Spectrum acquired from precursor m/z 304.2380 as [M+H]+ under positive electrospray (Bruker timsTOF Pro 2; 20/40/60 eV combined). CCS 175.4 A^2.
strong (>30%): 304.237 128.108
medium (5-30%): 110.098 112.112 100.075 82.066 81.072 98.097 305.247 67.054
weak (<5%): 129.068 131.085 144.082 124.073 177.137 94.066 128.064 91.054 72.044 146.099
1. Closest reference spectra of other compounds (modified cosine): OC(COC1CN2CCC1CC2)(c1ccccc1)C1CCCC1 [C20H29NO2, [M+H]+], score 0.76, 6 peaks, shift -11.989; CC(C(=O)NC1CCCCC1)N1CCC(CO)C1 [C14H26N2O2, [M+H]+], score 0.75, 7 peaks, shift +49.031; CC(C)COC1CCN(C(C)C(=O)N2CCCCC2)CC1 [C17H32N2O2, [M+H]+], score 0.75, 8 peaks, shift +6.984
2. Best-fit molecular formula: C18H29N3O
3. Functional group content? alcohol; primary amine; secondary amine; tertiary amine; benzene ring; pyrrolidine
4. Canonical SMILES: NCC1CN(CC2(O)CCCNCC2)CC1c1ccccc1
5. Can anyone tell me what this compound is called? 4-{[(3R,4R)-3-(aminomethyl)-4-phenylpyrrolidin-1-yl]methyl}azepan-4-ol
